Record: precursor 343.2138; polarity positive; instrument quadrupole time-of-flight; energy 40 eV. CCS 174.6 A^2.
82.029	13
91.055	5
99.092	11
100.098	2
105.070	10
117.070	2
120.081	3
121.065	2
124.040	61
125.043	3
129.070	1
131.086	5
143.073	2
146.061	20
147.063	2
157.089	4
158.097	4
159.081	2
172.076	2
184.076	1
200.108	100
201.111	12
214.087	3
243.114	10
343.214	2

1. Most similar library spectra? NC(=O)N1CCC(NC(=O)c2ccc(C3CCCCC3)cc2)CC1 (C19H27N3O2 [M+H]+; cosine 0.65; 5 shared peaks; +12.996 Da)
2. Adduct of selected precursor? [M+H]+
3. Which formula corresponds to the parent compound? C19H26N4O2
4. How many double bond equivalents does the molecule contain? 9
5. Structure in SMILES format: Cc1noc(C)c1C(=O)NCc1cccc(CN2CCN(C)CC2)c1
